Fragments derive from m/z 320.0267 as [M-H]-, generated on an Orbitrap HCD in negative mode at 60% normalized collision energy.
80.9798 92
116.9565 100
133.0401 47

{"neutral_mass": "321.0339", "formula": "C14H12ClN3O2S", "groups": "amide; furan; thiophene; pyrazole; aryl chloride", "smiles": "O=C(NCCn1cc(-c2ccoc2)cn1)c1ccc(Cl)s1"}
